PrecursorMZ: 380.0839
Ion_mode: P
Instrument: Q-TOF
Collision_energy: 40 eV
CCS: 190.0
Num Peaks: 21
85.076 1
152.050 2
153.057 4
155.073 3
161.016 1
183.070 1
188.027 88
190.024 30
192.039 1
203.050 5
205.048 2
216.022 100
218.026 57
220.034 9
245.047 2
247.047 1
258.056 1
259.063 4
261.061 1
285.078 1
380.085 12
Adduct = [M+H]+
Formula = C17H18ClN3O3S
Smiles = CS(=O)(=O)NC1CCN(C(=O)c2cncc(-c3ccc(Cl)cc3)c2)C1
